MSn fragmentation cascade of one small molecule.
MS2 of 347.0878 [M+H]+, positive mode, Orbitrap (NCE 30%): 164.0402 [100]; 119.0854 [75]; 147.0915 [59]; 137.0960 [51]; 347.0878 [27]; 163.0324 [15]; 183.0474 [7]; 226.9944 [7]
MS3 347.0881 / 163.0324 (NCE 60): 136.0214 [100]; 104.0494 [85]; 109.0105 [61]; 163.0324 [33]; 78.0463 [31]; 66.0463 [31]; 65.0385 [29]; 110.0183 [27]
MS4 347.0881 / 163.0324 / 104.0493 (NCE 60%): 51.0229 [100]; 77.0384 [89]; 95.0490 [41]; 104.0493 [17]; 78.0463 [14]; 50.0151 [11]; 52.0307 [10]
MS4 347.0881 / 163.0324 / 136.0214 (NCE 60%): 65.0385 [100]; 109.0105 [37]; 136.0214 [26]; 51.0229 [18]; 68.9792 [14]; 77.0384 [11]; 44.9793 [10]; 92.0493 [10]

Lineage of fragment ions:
C17H19N2O2S2+, minus C9H12O2S gives C8H7N2S+, minus CHNS gives C7H6N+
C17H19N2O2S2+, minus C9H12O2S gives C8H7N2S+, minus CHN gives C7H6NS+
Formula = C17H18N2O2S2
Smiles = Cc1cc(C)c(S(=O)(=O)Nc2nc3c(C)cccc3s2)c(C)c1
